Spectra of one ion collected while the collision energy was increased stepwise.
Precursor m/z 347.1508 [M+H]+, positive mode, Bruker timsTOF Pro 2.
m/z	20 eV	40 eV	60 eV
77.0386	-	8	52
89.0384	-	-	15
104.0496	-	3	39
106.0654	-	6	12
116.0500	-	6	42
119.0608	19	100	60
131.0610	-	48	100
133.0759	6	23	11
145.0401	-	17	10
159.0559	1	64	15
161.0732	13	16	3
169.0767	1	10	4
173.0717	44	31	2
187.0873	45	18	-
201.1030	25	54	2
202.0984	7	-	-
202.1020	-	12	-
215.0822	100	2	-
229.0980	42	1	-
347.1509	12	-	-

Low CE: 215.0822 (C12H11N2O2+) most intense. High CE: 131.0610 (C8H7N2+) most intense.
fragments: 229.0980 C13H13N2O2+, 215.0822 C12H11N2O2+, 201.1030 C12H13N2O+, 187.0873 C11H11N2O+, 173.0717 C10H9N2O+, 161.0732 C9H9N2O+, 159.0559 C9H7N2O+, 145.0401 C8H5N2O+
formula: C20H18N4O2
smiles: c1cccc(-c2noc(CCCC(=O)Nc3ccc(CC#N)cc3)n2)c1
